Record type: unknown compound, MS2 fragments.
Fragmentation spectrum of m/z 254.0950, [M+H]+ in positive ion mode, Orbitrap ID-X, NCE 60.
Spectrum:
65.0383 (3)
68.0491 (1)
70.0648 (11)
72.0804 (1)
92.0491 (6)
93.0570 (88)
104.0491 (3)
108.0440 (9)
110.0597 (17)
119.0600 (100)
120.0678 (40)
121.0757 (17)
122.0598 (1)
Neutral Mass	253.0885
Fragments	120.0678 C7H8N2+, 119.0600 C7H7N2+, 93.0570 C6H7N+
Formula	C11H15N3O2S
Rdbe	6
Groups	aniline nitrogen, sulfonamide, pyridine, pyrrolidine
Smiles	O=S(=O)(N1CCCC1)N1CCc2cccnc21
